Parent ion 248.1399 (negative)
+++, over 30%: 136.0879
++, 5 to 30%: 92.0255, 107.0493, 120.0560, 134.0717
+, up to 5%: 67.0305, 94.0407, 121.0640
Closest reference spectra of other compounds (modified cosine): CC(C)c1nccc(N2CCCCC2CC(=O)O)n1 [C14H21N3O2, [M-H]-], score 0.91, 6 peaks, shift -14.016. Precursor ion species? [M-H]-. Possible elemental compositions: C8H20ClN7 (+1.2 ppm), C13H19N3O2 (-2.2 ppm), C9H15N9 (+8.6 ppm); 7 CHNOPSFCl formulas within 10 ppm. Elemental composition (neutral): C13H19N3O2. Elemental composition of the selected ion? C13H18N3O2-. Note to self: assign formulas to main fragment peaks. 136.0879 C7H10N3-, 134.0717 C7H8N3-, 120.0560 C6H6N3-, 94.0407 C4H4N3-, 92.0255 C4H2N3-. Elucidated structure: CC(C)c1nccc(NC2CCCC2C(=O)O)n1. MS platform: Bruker timsTOF Pro 2. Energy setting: 60 eV. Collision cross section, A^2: 165.3.
